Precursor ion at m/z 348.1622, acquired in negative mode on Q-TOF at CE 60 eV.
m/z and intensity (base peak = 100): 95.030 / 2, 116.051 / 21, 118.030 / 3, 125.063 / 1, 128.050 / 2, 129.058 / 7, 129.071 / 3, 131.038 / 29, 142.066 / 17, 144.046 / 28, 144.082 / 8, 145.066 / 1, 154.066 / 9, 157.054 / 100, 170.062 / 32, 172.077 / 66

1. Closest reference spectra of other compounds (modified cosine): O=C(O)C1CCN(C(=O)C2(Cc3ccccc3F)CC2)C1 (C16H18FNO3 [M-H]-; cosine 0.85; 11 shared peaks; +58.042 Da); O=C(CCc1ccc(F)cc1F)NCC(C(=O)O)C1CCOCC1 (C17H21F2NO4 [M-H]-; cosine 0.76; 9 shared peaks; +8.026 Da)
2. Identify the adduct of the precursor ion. [M-H]-
3. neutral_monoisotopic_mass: 349.1689
4. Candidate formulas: C19H24FNO4 (+1.5 ppm), C17H21F2N5O (-5.6 ppm), C12H21F2N7O3 (+6.0 ppm), C16H28FNO4S (-8.1 ppm); 41 CHNOPSFCl formulas within 10 ppm
5. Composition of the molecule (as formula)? C19H24FNO4
6. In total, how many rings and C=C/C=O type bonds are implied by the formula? 8
7. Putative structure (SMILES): O=C(O)C(CNC(=O)C1(Cc2ccccc2F)CC1)C1CCOCC1
